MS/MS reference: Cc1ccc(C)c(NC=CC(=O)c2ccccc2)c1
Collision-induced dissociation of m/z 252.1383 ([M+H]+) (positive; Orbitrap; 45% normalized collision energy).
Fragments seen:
mz:
77.0386 95.0491 105.0335 117.0574 120.0809 132.0809 159.0681 174.0917 252.1389
rel. int.:
59 117 999 34 20 70 47 447 39
ion:
[C6H5+] - [C7H5O+] [C8H7N+] [C8H10N+] [C9H10N+] [C10H9NO+] [C11H12NO+] [C17H18NO+]
